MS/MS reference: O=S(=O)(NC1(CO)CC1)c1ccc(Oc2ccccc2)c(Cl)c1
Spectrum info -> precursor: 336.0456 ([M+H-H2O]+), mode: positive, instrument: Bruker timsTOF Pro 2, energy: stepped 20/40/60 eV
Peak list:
# Big peaks (30-100%)
266.988 [C12H8ClO3S+] 139.055 [C11H7+] 168.058 175.032 [C11H8Cl+] 140.062 [C11H8+]
# Mid-size peaks (5-30%)
203.026 [C12H8ClO+] 219.021 149.016 231.033 115.055 336.045 [C16H15ClNO3S+] 77.039 [C6H5+] 167.050 [C12H7O+]
# Small peaks (0-5%)
166.006
CCS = 181.1
